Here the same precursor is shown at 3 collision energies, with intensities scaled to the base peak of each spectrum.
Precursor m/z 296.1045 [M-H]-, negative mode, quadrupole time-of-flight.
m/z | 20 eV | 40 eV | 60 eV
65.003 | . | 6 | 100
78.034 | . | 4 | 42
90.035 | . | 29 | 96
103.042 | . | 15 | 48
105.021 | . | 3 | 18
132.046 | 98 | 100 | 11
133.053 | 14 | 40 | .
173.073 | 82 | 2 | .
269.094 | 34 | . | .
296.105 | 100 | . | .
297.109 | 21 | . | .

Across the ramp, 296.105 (C16H14N3O3-) is the base peak at the low end and 65.003 (C4HO-) at the high end.
1. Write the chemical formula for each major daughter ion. 269.094 C15H13N2O3-; 173.073 C10H9N2O-; 105.021 C6H3NO-; 78.034 C5H4N-; 65.003 C4HO-
2. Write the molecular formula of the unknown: C16H15N3O3
3. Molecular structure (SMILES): Cc1noc2nc(C3CC3)cc(C(=O)NCc3ccco3)c12
